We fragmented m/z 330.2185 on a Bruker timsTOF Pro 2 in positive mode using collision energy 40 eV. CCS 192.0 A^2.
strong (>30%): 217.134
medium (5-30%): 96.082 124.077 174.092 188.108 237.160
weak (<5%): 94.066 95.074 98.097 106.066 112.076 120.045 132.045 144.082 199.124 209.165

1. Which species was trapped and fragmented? [M+H]+
2. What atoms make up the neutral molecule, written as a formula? C19H27N3O2
3. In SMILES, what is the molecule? O=C(CN1CCC(C(=O)Nc2ccccc2)CC1)NC1CCCC1
4. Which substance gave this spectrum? 1-[(cyclopentylcarbamoyl)methyl]-N-phenylpiperidine-4-carboxamide
